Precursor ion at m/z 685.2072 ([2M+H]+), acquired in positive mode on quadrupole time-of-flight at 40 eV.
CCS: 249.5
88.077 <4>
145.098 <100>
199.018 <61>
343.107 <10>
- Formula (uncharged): C13H18N4O5S
- What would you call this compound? 3-(6-methanesulfonylpyridin-3-yl)-1-[2-(morpholin-4-yl)-2-oxoethyl]urea
- Assigned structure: O=S(C)(=O)c1ccc(NC(=O)NCC(=O)N2CCOCC2)cn1
